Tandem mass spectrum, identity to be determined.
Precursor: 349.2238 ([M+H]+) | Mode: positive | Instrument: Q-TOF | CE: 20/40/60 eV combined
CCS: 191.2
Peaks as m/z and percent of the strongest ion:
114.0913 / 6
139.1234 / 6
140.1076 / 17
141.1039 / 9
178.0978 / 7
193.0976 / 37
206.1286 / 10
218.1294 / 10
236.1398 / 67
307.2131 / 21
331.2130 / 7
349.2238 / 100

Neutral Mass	348.2161
Precursor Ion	C18H29N4O3+
Fragments	331.2130 C18H27N4O2+; 307.2131 C16H27N4O2+; 236.1398 C12H18N3O2+; 218.1294 C12H16N3O+; 206.1286 C11H16N3O+; 193.0976 C10H13N2O2+; 141.1039 C7H13N2O+; 140.1076 C8H14NO+
Neutral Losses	H2O (water) to 331.2130; C2H2O (ketene) to 307.2131
Formula	C18H28N4O3
Rdbe	7
Groups	amide; piperazine; pyrazole
Smiles	CC(=O)N1CCN(C(=O)c2cc(C3CCOCC3)nn2C)C(C)(C)C1
